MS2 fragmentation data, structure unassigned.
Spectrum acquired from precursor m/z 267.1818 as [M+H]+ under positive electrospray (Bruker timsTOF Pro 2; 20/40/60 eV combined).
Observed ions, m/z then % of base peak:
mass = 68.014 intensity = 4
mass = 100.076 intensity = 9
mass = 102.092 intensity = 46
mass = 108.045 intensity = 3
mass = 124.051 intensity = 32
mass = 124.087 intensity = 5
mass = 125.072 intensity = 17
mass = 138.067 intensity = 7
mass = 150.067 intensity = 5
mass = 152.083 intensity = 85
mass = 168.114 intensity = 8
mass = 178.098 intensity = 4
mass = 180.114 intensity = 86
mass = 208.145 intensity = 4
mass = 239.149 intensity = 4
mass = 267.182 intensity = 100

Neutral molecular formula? C13H22N4O2
Does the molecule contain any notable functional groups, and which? alcohol, tertiary amine, aniline nitrogen, pyrimidine
Best-matching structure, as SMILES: CCOc1cc(N2CCCN(CCO)CC2)ncn1
